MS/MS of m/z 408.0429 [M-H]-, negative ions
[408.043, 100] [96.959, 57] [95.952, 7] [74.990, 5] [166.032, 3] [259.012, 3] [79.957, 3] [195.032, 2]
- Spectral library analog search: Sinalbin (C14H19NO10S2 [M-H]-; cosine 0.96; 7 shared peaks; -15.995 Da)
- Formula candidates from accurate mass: C14H19NO9S2 (+0.1 ppm), C14H18F2N3O3PS2 (+1.6 ppm), C11H14ClF5N5O2P (+1.9 ppm), C10H19Cl2F5N3O2P (-2.5 ppm); 118 CHNOPSFCl formulas within 5 ppm
- Identify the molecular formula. C14H19NO9S2
- Write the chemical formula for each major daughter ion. 95.952 O4S-; 74.990 C2H3OS-
- What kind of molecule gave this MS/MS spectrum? Organooxygen compounds
- Give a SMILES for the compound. O=S(=O)(O)ON=C(Cc1ccccc1)SC1OC(CO)C(O)C(O)C1O
- Identify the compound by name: Glucotropaeolin
- Biological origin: Lepidium sativum, Lepidium meyenii, Vasconcellea chilensis, Vasconcellea cauliflora and 21 more
- Instrument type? Orbitrap ID-X
- CE: NCE 20%
